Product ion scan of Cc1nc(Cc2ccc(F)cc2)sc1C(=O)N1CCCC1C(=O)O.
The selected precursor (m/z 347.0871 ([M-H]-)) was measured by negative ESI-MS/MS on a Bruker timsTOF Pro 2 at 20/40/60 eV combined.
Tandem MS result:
(303.097; 100) <C16H16FN2OS->
(206.044; 80) <C11H9FNS->
(347.087; 64) <C17H16FN2O3S->
(168.048; 40)
(70.995; 37)
(98.990; 9)
(151.003; 8)
Collision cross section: 189.9
